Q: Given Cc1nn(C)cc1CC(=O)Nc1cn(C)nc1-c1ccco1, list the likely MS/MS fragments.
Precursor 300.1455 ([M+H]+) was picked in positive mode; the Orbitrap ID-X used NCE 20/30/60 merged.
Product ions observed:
BEGIN PEAKS
300.1453,718 <C15H18N5O2+>
164.0818,345 <C8H10N3O+>
137.0708,76 <C7H9N2O+>
136.0869,52 <C7H10N3+>
119.0601,36 <C7H7N2+>
109.0758,1000 <C6H9N2+>
82.0648,24
68.0492,196
42.0337,39 <C2H4N+>
END PEAKS
